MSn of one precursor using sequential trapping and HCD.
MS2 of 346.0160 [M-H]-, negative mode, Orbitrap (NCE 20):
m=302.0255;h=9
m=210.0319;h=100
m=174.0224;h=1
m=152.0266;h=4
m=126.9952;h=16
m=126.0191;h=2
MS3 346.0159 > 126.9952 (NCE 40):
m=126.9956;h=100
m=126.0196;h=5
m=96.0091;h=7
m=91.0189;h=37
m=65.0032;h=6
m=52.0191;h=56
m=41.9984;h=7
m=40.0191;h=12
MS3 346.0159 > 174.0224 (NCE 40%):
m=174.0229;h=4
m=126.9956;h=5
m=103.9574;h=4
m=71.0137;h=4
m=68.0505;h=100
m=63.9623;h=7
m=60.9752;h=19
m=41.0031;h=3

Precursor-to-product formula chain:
C13H13ClNO6S- -(C7H9NO5S)-> C6H4ClO-
C13H13ClNO6S- -(C7H5ClO3)-> C6H8NO3S-
Q: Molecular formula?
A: C13H14ClNO6S
Q: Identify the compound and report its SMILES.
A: O=C(O)C1CS(=O)(=O)CCN1C(=O)COc1ccccc1Cl
